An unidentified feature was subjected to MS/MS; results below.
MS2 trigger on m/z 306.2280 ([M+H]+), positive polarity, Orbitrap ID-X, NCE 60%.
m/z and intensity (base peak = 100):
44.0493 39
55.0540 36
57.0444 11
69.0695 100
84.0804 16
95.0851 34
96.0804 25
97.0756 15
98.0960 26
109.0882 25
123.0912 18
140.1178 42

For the [M+H]+ case the neutral comes to 306.2280 - 1.0073 = 305.2207 Da.
Within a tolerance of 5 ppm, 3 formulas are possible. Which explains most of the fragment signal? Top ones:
C16H35NS2 -1.2 ppm, 56%
C15H31NO5 +1.6 ppm, 56%
C16H27N5O -2.7 ppm, 100%
Top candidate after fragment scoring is C16H27N5O at -2.7 ppm with RDBE 6.
The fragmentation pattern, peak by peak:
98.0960 C6H12N+, loss of C10H16N4O
95.0851 C7H11+, loss of C9H17N5O
69.0695 C5H9+, loss of C11H19N5O
55.0540 C4H7+, loss of C12H21N5O
44.0493 C2H6N+, loss of C14H22N4O
Pretty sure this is CC1CCCCC1CC(=O)N1CCCC(Cc2nn[nH]n2)C1 - formula checks out as C16H27N5O.
